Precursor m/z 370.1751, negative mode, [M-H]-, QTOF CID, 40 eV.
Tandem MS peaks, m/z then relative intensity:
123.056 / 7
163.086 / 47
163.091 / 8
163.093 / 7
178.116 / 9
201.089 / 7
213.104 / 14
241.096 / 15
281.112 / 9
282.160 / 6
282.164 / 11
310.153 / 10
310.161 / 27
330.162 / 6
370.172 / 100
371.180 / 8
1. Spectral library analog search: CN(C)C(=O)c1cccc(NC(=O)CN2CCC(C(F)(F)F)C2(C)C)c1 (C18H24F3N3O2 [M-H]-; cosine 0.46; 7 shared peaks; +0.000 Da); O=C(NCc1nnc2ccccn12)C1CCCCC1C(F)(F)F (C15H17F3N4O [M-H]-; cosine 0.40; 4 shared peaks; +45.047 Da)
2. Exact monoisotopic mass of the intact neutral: 371.1821
3. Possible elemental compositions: C18H24F3N3O2 (+0.8 ppm), C17H35Cl2NOS (+2.0 ppm), C15H26ClN7O2 (-3.4 ppm); 58 CHNOPSFCl formulas within 10 ppm
4. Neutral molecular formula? C18H24F3N3O2
5. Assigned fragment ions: 330.162 C18H21FN3O2-, 310.153 C16H19F3N3-, 282.160 C17H20N3O-, 241.096 C12H12F3N2-, 213.104 C13H13N2O-, 163.086 C9H11N2O-
6. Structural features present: amide; pyridine; morpholine; trifluoromethyl
7. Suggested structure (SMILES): O=C(NCc1ccnc(N2CCOCC2)c1)C1CCCC(C(F)(F)F)C1
